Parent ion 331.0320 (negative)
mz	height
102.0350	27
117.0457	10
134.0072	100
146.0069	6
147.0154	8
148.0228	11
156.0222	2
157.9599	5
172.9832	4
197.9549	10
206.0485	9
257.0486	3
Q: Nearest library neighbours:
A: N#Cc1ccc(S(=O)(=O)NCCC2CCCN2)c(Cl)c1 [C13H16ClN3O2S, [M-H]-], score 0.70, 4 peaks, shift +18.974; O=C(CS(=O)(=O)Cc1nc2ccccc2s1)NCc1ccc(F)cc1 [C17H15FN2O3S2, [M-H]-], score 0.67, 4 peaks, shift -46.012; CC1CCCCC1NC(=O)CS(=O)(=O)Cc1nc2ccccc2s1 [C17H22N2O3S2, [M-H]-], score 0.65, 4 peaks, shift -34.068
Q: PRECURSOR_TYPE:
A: [M-H]-
Q: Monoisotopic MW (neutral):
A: 332.0386
Q: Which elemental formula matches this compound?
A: C16H13ClN2O2S
Q: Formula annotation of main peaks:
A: 197.9549 C8H3ClO2S-; 148.0228 C8H6NS-; 147.0154 C8H5NS-; 134.0072 C7H4NS-; 102.0350 C7H4N-
Q: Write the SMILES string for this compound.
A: COc1ccc(Cl)c(NC(=O)CSc2ccc(C#N)cc2)c1
Q: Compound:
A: N-(2-chloro-5-methoxyphenyl)-2-[(4-cyanophenyl)sulfanyl]acetamide
Q: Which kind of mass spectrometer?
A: Bruker timsTOF Pro 2
Q: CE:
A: 40 eV
Q: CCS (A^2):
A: 176.7
